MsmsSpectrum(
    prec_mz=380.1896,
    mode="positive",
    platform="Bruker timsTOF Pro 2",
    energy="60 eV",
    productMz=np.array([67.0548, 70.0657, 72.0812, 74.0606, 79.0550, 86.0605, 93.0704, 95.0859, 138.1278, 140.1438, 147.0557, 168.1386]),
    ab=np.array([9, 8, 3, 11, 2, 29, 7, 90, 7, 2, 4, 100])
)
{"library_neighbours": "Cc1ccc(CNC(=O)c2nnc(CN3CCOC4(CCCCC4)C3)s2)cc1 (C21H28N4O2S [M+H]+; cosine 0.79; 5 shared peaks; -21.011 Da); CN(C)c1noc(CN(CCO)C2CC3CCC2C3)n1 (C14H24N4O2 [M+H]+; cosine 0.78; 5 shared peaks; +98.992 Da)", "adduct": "[M+H]+", "formula": "C18H23F2N5O2", "fragments": "168.1386 C10H18NO+; 95.0859 C7H11+; 86.0605 C4H8NO+; 74.0606 C3H8NO+; 67.0548 C5H7+", "smiles": "C1CCCC2(C1)CN(Cc1nnnn1-c1ccc(OC(F)F)cc1)CCO2"}
